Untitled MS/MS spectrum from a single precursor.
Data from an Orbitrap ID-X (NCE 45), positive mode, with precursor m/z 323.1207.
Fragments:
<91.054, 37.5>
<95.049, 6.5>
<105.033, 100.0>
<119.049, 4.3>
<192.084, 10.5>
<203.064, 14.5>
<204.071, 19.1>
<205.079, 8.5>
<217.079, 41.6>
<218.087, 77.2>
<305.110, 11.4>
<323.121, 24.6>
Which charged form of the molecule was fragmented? [M+H]+. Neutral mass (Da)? 322.1140. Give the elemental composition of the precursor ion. C19H19N2OS+. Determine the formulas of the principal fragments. 218.087 C12H14N2S+; 217.079 C12H13N2S+; 105.033 C7H5O+. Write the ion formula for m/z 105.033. C7H5O+. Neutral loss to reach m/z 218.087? C7H5O. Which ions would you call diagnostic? 105.033 = benzoyl. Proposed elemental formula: C19H18N2OS. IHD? 12. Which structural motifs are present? ketone; nitrile; thioether; benzene ring; pyridine. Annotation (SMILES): Cc1nc(SCC(=O)c2ccccc2)c(C#N)c2c1CCCC2.
